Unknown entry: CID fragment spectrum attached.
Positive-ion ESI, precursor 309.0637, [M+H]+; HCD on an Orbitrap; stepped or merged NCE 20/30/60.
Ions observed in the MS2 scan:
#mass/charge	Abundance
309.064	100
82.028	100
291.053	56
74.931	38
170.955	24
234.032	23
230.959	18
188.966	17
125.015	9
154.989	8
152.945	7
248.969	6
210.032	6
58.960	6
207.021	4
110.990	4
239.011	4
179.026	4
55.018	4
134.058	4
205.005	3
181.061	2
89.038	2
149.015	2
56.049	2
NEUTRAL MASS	308.0564
PRECURSOR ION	C14H14ClN2O4+
FORMULA	C14H13ClN2O4
SMILES	CC(=O)c1cc(Cl)ccc1Oc1cc(=O)n(C)c(=O)n1C
